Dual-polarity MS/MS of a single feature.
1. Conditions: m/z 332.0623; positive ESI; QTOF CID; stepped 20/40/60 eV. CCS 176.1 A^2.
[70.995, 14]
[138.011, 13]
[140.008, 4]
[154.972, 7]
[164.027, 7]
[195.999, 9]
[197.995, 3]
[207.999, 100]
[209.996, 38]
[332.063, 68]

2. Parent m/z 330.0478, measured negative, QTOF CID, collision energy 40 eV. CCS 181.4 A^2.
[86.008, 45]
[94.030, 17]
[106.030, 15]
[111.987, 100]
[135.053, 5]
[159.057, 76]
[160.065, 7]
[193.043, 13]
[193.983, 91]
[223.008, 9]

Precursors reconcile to 331.0550 from 332.0623 as [M+H]+; 331.0551 from 330.0478 as [M-H]-.
So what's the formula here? C16H14ClN3OS
Formula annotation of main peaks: from the [M+H]+ precursor, 207.999 C10H7ClNS+, 195.999 C9H7ClNS+
Deduced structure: N#CC1(CC(=O)NCc2cnc(-c3ccc(Cl)cc3)s2)CC1
